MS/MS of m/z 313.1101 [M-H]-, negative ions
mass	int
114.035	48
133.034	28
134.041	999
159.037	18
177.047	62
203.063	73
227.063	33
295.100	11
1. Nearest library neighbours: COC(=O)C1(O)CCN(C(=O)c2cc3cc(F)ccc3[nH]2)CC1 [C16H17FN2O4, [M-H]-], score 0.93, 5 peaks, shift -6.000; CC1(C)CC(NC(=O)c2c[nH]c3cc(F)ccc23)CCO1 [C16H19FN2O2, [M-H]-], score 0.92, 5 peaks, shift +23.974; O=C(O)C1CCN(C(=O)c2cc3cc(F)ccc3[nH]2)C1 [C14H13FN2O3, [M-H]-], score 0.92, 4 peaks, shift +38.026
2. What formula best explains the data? C16H15FN4O2
3. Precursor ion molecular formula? C16H14FN4O2-
4. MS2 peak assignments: 203.063 C11H8FN2O-, 177.047 C9H6FN2O-, 134.041 C8H5FN-
5. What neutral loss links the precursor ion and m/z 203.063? C5H6N2O
6. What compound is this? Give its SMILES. O=C(NC1CC(O)C1n1cccn1)c1cc2c(F)cccc2[nH]1
7. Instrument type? Bruker timsTOF Pro 2
8. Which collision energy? 40 eV
9. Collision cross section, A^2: 173.8
